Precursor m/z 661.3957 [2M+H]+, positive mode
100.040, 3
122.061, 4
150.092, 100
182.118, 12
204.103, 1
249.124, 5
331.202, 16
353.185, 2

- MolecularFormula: C19H26N2O3
- Annotate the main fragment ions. 331.202 C19H27N2O3+; 249.124 C13H17N2O3+; 182.118 C10H16NO2+; 150.092 C9H12NO+; 122.061 C7H8NO+; 100.040 C4H6NO2+
- rdbe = 8
- Enter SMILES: CCOc1ccc(N2CC(C(=O)NC3CCCCC3)CC2=O)cc1
- Instrument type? Bruker timsTOF Pro 2
- Energy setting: 60 eV
- CCS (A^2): 266.8
